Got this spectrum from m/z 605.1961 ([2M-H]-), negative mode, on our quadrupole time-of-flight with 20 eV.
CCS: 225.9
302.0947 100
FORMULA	C15H14FN3O3
